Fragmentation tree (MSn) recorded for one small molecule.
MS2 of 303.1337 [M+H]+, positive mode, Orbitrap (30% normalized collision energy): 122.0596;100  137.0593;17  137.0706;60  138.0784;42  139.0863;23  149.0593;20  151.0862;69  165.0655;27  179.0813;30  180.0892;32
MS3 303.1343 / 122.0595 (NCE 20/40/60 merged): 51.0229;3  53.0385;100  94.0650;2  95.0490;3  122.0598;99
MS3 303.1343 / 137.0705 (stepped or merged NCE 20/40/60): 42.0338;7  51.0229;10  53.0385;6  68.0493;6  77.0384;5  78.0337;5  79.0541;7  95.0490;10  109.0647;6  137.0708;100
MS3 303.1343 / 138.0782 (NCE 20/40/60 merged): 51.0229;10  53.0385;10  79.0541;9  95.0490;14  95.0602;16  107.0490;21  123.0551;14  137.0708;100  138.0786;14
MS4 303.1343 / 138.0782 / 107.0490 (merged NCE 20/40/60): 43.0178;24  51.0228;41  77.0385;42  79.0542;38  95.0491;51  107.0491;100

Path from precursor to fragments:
C16H19N2O4+, minus C9H11NO3 gives C7H8NO+
C16H19N2O4+, minus C9H10O3 gives C7H9N2O+
C16H19N2O4+, minus C9H9O3 gives C7H10N2O+, minus H3N2 gives C7H7O+
formula	C16H18N2O4
smiles	COc1ccc(OCC(=O)NN=C(C)c2ccc(C)o2)cc1
